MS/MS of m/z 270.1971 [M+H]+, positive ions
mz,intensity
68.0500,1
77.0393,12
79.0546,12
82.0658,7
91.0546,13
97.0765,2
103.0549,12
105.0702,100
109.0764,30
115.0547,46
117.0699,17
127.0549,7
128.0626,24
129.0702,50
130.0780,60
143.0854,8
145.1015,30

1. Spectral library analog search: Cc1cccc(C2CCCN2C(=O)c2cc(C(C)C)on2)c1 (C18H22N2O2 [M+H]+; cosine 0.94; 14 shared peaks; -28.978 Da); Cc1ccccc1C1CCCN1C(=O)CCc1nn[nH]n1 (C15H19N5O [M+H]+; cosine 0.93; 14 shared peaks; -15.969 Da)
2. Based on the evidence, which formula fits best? C17H23N3
3. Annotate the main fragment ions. 145.1015 C11H13+, 130.0780 C10H10+, 129.0702 C10H9+, 115.0547 C9H7+, 105.0702 C8H9+
4. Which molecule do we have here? (1R)-N-[(3,5-dimethyl-1H-pyrazol-4-yl)methyl]-7-methyl-1,2,3,4-tetrahydronaphthalen-1-amine
5. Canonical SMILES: Cc1ccc2c(c1)C(NCc1c(C)n[nH]c1C)CCC2
6. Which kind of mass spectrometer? Bruker timsTOF Pro 2
7. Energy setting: 60 eV
8. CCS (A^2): 251.2
